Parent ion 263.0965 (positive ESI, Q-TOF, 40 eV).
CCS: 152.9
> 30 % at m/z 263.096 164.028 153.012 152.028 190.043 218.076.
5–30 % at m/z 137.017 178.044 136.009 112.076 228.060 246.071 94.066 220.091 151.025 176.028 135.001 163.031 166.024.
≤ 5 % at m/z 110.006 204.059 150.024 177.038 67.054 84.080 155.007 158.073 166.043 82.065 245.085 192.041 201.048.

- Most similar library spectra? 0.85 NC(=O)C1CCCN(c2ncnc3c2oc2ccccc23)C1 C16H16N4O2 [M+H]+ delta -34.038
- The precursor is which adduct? [M+H]+
- Calculate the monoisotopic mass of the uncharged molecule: 262.0888
- MolecularFormula: C12H14N4OS
- Note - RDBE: 8
- Assigned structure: NC(=O)C1CCCN(c2ncnc3ccsc23)C1
- Record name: 1-{thieno[3,2-d]pyrimidin-4-yl}piperidine-3-carboxamide
